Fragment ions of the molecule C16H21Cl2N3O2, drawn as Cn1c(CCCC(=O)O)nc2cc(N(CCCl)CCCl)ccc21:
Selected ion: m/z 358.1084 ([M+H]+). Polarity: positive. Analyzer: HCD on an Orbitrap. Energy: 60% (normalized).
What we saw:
m/z | intensità
304.121 | 12
285.079 | 15
276.090 | 8
270.056 | 16
249.103 | 8
246.124 | 19
242.129 | 11
240.113 | 33
236.095 | 40
228.113 | 100
214.134 | 7
214.110 | 7
212.118 | 20
200.118 | 43
187.110 | 8
173.095 | 34
